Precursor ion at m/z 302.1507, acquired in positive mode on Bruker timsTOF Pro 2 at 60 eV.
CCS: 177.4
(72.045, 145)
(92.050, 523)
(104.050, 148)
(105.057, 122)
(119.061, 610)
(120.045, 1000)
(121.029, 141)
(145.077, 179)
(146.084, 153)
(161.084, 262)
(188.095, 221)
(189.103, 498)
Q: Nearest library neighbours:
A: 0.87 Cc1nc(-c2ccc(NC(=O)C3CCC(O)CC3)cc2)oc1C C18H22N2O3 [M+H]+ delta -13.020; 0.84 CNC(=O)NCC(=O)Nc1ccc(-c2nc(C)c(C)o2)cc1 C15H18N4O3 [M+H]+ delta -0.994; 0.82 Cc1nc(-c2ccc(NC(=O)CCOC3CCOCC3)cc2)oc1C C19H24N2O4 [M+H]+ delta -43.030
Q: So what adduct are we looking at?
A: [M+H]+
Q: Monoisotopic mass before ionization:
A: 301.1426
Q: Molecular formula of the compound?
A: C16H19N3O3
Q: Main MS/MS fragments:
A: 189.103 C11H13N2O+, 188.095 C11H12N2O+, 146.084 C9H10N2+, 145.077 C9H9N2+, 120.045 C7H6NO+, 104.050 C7H6N+, 92.050 C6H6N+, 72.045 C3H6NO+
Q: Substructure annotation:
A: amide, benzene ring
Q: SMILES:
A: CC(=O)NCCC(=O)Nc1ccc(-c2nc(C)c(C)o2)cc1
